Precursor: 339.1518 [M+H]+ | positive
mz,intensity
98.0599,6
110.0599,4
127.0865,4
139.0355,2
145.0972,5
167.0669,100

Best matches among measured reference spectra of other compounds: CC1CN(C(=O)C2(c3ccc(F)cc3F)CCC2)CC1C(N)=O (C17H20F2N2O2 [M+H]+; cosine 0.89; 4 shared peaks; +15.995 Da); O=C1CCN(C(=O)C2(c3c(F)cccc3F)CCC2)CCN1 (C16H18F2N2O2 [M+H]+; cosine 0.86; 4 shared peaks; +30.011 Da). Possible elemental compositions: C17H20F2N2O3 (+1.0 ppm), C19H24ClFO2 (-1.1 ppm), C11H22N4O8 (+2.2 ppm), C16H25ClF2O3 (-4.5 ppm), C12H20F6N2O2 (+4.8 ppm); 28 CHNOPSFCl formulas within 5 ppm. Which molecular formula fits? C17H20F2N2O3. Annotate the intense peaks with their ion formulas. 167.0669 C10H9F2+; 145.0972 C6H13N2O2+; 127.0865 C6H11N2O+; 110.0599 C6H8NO+; 98.0599 C5H8NO+. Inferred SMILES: OC1(C(N)=O)CCN(C(=O)C2(c3ccc(F)cc3F)CCC2)CC1. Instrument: Orbitrap ID-X. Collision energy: NCE 30.
